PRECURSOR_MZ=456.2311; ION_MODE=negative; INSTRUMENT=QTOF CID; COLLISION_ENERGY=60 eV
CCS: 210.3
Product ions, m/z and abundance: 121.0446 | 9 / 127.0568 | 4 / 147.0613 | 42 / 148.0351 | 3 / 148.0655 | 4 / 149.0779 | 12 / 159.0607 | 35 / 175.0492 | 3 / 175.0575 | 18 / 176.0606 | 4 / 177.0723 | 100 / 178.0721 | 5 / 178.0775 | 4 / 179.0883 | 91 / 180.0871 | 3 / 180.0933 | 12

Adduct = [M+HCOO]-
Formula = C24H30FN3O2
Fragments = 179.0883 C11H12FO-, 177.0723 C11H10FO-, 175.0575 C11H8FO-, 159.0607 C11H8F-, 149.0779 C10H10F-, 147.0613 C10H8F-, 121.0446 C8H6F-
Smiles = CC(c1ccncc1)N1CCC(NC(=O)C2(c3ccc(F)cc3)CCOCC2)CC1
Name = 4-(4-fluorophenyl)-N-{1-[1-(pyridin-4-yl)ethyl]piperidin-4-yl}oxane-4-carboxamide
